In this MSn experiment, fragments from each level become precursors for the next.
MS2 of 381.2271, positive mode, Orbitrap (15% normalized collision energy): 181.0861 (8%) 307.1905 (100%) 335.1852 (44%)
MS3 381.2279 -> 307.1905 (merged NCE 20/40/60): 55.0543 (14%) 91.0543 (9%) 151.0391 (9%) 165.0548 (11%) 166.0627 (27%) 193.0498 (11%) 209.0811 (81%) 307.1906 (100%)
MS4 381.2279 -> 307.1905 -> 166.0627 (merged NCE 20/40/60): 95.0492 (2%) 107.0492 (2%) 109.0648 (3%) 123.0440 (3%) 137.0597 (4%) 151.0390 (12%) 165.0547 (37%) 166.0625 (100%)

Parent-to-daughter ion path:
C21H33O6+ -(C3H6O2)-> C18H27O4+ -(C9H17O)-> C9H10O3+
1. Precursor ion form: [M+H]+
2. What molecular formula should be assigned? C21H32O6
3. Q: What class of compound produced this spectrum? Organooxygen compounds / Carbonyl compounds
4. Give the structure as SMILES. C(CCCC)CCC(=O)c1cc(OC)c(OC)c(OC)c1CC(=O)OCC
